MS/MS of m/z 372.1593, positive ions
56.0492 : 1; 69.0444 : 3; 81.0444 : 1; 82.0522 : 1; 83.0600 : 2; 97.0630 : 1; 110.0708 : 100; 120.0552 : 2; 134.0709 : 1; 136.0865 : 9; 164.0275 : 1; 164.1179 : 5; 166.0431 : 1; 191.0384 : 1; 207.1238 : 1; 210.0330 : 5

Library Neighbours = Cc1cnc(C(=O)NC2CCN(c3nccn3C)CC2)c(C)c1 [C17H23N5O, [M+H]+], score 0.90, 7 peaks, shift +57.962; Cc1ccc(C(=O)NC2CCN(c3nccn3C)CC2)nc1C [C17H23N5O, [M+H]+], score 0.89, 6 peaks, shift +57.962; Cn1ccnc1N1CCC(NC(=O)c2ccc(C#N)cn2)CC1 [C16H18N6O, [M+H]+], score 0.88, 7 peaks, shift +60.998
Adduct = [M+H]+
Formula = C17H21N7OS
Fragments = 164.1179 C9H14N3+; 136.0865 C7H10N3+; 110.0708 C5H8N3+
Groups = amide; piperidine; imidazole; pyrazole; thiazole
Smiles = n1(C)cc(-c2nc(C(=O)NC3CCN(c4nccn4C)CC3)cs2)cn1
Instrument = Orbitrap ID-X
Collision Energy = NCE 60%
